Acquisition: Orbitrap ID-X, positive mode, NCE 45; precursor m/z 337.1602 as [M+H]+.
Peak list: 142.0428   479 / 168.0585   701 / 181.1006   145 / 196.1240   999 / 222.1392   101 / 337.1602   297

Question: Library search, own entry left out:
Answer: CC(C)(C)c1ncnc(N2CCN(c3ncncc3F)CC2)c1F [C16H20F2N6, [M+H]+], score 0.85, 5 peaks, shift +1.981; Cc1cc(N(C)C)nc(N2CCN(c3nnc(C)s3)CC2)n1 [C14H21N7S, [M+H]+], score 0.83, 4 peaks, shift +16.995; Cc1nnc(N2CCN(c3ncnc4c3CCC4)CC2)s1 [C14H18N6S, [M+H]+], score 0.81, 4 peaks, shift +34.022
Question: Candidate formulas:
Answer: C15H21FN6S (-1.0 ppm), C16H27Cl2FN2 (-1.8 ppm), C10H24F3N4O3P (-2.6 ppm); 25 CHNOPSFCl formulas within 5 ppm
Question: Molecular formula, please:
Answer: C15H21FN6S
Question: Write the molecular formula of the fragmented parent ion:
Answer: C15H22FN6S+
Question: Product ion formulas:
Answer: 222.1392 C12H17FN3+; 196.1240 C10H15FN3+; 168.0585 C7H10N3S+; 142.0428 C5H8N3S+
Question: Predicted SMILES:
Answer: Cc1nnc(N2CCN(c3ncnc(C(C)(C)C)c3F)CC2)s1
